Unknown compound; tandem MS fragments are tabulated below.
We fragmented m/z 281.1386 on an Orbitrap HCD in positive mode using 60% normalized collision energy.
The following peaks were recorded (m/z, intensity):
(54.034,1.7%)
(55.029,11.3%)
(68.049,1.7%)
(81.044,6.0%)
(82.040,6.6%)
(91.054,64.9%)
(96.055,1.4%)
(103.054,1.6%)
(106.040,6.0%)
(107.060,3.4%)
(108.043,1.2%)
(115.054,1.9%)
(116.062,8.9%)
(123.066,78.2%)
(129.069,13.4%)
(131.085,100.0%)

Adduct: [M+H]+
Formula: C16H16N4O
Smiles: Cn1cc(C#N)c(NC(=O)C2CCc3ccccc3C2)n1
